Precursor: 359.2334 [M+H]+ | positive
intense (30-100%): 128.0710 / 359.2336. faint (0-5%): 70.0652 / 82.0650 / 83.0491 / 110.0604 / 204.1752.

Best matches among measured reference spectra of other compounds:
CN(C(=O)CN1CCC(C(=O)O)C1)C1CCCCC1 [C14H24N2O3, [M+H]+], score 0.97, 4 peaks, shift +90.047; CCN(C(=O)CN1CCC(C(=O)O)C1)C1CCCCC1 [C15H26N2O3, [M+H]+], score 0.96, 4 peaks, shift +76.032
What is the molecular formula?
C21H30N2O3
Calculated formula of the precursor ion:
C21H31N2O3+
Which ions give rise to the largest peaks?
128.0710 C6H10NO2+; 110.0604 C6H8NO+
Which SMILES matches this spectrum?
Cc1ccc(CCC2CCN(C(=O)CN3CCC(C(=O)O)C3)CC2)cc1
Which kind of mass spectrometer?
Bruker timsTOF Pro 2
Energy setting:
stepped 20/40/60 eV
Collision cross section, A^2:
201.2
